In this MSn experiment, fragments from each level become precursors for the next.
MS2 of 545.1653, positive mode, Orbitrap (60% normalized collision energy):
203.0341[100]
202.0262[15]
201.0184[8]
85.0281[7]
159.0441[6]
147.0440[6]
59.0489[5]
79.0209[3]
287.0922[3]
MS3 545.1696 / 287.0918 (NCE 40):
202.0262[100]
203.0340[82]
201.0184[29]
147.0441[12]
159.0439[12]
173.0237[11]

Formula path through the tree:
C27H29O12+, minus C11H14O7 gives C16H15O5+
{"adduct": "[M+H-2H2O]+", "formula": "C27H32O14", "np_class": "Shikimates and Phenylpropanoids > Flavonoids", "smiles": "CC1OC(OCC2OC(Oc3cc(O)c4c(c3)OC(c3ccc(O)cc3)CC4=O)C(O)C(O)C2O)C(O)C(O)C1O", "name": "Naringenin-7-O-rutinoside", "main_family": "Rutaceae"}
